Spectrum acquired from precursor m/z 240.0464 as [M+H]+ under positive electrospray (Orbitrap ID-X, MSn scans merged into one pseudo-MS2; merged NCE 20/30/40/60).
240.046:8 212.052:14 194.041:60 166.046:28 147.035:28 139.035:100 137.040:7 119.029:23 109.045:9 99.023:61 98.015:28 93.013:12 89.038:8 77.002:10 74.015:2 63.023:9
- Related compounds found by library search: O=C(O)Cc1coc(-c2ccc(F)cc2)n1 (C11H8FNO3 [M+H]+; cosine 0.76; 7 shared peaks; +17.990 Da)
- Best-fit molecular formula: C11H7F2NO3
- Which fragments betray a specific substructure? 109.045 = fluorobenzyl
- Sum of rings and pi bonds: 8
- Structure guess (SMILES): O=C(O)Cc1coc(-c2ccc(F)c(F)c2)n1
